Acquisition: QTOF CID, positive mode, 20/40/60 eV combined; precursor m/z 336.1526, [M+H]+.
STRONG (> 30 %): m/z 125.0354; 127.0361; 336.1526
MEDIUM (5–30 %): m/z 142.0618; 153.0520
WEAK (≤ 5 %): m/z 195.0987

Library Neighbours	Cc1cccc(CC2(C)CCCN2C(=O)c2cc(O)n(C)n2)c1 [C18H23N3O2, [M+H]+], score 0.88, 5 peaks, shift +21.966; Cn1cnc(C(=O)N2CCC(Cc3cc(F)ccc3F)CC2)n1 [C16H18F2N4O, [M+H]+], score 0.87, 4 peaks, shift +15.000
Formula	C17H19F2N3O2
Smiles	Cn1nc(C(=O)NCC2(c3c(F)cccc3F)CCCC2)cc1O
